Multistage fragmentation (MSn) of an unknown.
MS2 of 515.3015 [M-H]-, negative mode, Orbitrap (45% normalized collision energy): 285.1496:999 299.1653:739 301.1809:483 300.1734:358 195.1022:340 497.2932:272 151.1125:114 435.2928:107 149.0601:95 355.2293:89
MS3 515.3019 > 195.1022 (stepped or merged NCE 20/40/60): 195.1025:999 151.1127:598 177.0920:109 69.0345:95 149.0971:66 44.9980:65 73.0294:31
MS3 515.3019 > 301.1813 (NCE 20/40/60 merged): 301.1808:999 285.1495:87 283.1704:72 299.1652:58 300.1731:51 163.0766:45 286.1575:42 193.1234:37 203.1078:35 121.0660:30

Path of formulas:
C30H43O7- -(C19H28O4)-> C11H15O3-
C30H43O7- -(C11H18O4)-> C19H25O3-
Q: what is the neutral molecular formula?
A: C30H44O7
Q: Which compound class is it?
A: Prenol lipids / Triterpenoids
Q: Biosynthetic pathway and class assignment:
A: Terpenoids / Triterpenoids / Lanostane, Tirucallane and Euphane triterpenoids
Q: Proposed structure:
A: CC(CC(=O)CC(C)C1CC(O)C2(C)C3=C(C(=O)CC12C)C1(C)CCC(=O)C(C)(C)C1CC3O)C(=O)O
Q: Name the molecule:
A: Ganoderic acid A
